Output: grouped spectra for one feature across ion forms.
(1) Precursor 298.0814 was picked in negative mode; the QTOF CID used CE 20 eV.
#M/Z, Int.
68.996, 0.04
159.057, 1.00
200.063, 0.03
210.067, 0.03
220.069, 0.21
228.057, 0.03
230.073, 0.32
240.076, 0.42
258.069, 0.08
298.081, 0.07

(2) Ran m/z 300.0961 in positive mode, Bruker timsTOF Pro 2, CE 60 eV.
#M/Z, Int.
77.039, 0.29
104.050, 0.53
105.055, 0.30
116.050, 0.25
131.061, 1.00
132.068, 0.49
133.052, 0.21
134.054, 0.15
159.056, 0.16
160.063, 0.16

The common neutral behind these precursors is 299.0887 from 298.0814 as [M-H]-; 299.0888 from 300.0961 as [M+H]+.
Q: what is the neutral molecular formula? C13H12F3N3O2. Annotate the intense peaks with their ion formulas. from the [M+H]+ precursor, 132.068 C8H8N2+; 131.061 C8H7N2+; 116.050 C8H6N+; 104.050 C7H6N+; 77.039 C6H5+. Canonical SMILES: O=C(COc1ccc(-n2cccn2)cc1)NCC(F)(F)F.
